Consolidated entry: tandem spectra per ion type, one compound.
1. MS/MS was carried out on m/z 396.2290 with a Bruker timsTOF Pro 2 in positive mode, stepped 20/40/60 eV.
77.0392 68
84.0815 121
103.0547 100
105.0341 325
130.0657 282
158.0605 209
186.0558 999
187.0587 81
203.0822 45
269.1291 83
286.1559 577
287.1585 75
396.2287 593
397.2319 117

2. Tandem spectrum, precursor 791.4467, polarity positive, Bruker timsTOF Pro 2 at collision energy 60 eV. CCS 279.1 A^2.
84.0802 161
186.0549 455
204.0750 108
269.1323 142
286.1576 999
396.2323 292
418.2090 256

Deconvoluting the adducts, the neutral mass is 395.2217 from 396.2290 as [M+H]+, 395.2197 from 791.4467 as [2M+H]+.
Molecular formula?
C23H29N3O3
Note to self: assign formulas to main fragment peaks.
from the [M+H]+ precursor, 286.1559 C16H20N3O2+, 186.0558 C11H8NO2+, 158.0605 C10H8NO+, 130.0657 C9H8N+, 105.0341 C7H5O+
Molecular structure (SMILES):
Cc1nc(C(=O)N2CCC(NC(=O)CC3CCCC3)CC2)c(-c2ccccc2)o1
